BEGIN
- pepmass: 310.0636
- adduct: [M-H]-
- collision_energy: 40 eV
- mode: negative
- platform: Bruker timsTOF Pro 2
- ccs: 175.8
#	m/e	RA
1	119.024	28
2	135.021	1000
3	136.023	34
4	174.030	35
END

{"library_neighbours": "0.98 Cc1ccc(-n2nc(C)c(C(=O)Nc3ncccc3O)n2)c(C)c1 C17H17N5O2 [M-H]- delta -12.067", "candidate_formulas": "C16H10FN3O3 (+0.8 ppm), C9H16ClFN5O2P (-1.7 ppm), C9H13N9S2 (-8.5 ppm); 60 CHNOPSFCl formulas within 10 ppm", "formula": "C16H10FN3O3", "rdbe": "13", "smiles": "O=c1oc2cccnc2n1Cc1ncc(-c2ccc(F)cc2)o1"}
